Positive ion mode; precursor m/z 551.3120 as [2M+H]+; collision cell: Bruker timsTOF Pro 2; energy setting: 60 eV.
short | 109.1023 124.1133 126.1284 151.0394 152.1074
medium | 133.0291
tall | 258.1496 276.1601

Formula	C16H21NO3
Fragments	276.1601 C16H22NO3+; 258.1496 C16H20NO2+; 151.0394 C8H7O3+; 133.0291 C8H5O2+
Smiles	O=C(c1ccc(O)c(CO)c1)N1CC2CCCC(C2)C1
